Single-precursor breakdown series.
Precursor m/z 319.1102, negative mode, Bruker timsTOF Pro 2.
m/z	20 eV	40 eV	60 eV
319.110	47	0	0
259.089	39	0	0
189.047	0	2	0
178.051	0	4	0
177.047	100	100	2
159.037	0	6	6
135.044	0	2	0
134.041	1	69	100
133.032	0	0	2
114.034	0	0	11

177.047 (C9H6FN2O-) rules the low-energy spectrum, and 134.041 (C8H5FN-) rules the high-energy one.
adduct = [M-H]-
formula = C16H17FN2O4
name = methyl 1-(5-fluoro-1H-indole-2-carbonyl)-4-hydroxypiperidine-4-carboxylate
smiles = C1CN(C(=O)c2cc3cc(F)ccc3[nH]2)CCC1(O)C(=O)OC
